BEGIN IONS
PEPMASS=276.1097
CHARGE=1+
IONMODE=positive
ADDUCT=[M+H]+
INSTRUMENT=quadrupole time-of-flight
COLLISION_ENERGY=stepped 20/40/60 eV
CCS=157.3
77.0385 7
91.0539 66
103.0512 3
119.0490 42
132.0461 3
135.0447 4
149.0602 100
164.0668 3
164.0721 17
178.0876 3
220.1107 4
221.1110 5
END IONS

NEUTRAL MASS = 275.1018
PRECURSOR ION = C12H14N5O3+
FRAGMENTS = 164.0721 C9H10NO2+; 149.0602 C9H9O2+; 135.0447 C8H7O2+; 132.0461 C8H6NO+; 119.0490 C8H7O+; 91.0539 C7H7+; 77.0385 C6H5+
DIAGNOSTIC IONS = 135.0447 = methylenedioxybenzyl or methoxybenzoyl; 91.0539 = benzyl/tropylium; 77.0385 = phenyl
FORMULA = C12H13N5O3
RDBE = 9
GROUPS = amide; benzene ring
SMILES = O=C(Cn1cnnn1)NCCc1ccc2c(c1)OCO2
